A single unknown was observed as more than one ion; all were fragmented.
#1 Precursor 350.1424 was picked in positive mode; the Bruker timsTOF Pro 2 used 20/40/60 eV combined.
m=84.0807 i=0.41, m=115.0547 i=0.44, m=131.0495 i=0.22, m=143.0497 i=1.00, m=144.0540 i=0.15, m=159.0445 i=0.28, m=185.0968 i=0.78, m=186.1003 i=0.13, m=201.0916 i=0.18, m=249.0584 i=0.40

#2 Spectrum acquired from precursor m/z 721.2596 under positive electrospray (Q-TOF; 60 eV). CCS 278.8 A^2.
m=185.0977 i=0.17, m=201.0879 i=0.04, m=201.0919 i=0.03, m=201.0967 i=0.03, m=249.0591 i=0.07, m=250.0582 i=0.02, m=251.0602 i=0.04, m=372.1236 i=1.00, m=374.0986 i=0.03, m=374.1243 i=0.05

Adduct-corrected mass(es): 349.1351 from 350.1424 as [M+H]+; 349.1352 from 721.2596 as [2M+Na]+.
- Proposed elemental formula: C18H23NO4S
- Peak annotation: from the [M+H]+ precursor, 249.0584 C13H13O3S+; 185.0968 C13H13O+; 143.0497 C10H7O+; 115.0547 C9H7+; 84.0807 C5H10N+
- Proposed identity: N-[(oxolan-2-yl)methyl]-6-propoxynaphthalene-2-sulfonamide
- Inferred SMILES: CCCOc1ccc2cc(S(=O)(=O)NCC3CCCO3)ccc2c1
